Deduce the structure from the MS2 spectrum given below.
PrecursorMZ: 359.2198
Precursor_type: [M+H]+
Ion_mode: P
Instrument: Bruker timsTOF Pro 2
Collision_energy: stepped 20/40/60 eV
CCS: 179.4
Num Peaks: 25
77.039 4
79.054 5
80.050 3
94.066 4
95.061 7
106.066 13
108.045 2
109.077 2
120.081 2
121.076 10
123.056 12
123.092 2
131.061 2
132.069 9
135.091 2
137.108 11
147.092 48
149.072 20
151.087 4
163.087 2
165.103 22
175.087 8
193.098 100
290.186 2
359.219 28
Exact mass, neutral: 358.2117. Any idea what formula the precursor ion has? C18H27N6O2+. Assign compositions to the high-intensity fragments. 193.098 C10H13N2O2+; 165.103 C9H13N2O+; 149.072 C8H9N2O+; 147.092 C9H11N2+; 106.066 C7H8N+. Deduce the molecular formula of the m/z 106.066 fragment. C7H8N+. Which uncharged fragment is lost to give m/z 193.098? C8H14N4. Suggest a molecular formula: C18H26N6O2. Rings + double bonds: 9. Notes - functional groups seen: amide; piperidine; pyrazole. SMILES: Cn1cc(C(=O)N2CCCC(Cn3ccnn3)C2)c(C2CCOCC2)n1. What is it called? 1-[1-methyl-3-(oxan-4-yl)-1H-pyrazole-4-carbonyl]-3-[(1H-1,2,3-triazol-1-yl)methyl]piperidine.
